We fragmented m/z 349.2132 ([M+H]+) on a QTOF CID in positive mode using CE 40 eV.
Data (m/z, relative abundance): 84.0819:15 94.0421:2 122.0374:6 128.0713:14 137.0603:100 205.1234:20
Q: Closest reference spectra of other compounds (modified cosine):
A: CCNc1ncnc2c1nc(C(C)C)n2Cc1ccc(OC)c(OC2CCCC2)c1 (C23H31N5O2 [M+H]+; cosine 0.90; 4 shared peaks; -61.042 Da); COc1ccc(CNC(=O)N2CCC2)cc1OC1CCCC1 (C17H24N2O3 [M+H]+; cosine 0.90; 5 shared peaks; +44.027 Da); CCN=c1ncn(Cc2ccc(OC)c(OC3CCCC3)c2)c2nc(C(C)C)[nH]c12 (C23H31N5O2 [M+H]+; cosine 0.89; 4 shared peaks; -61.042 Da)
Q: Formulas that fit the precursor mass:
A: C20H24N6 (-0.9 ppm), C22H27F3 (-1.6 ppm), C19H28N2O4 (+2.9 ppm), C14H28F4N2O3 (+6.7 ppm), C24H28O2 (-8.6 ppm); 31 CHNOPSFCl formulas within 10 ppm
Q: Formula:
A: C19H28N2O4
Q: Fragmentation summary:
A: 205.1234 C13H17O2+; 137.0603 C8H9O2+; 128.0713 C6H10NO2+; 122.0374 C7H6O2+; 84.0819 C5H10N+
Q: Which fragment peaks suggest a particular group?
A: 84.0819 = tetrahydropyridinium (piperidine type)
Q: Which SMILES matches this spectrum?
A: COc1ccc(CNC(=O)N2CCCC(O)C2)cc1OC1CCCC1
